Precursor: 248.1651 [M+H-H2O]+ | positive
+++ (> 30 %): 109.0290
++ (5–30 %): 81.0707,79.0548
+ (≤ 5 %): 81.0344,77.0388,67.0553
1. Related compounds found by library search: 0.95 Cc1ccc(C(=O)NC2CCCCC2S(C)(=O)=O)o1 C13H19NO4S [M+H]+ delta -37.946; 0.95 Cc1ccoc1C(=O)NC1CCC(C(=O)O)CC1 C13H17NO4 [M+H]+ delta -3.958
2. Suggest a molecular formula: C15H23NO3
3. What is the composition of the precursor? C15H22NO2+
4. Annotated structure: Cc1occc1C(=O)NCC(C)(O)C1CCCCC1
5. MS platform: Bruker timsTOF Pro 2
6. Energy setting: 60 eV
7. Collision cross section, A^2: 158.8
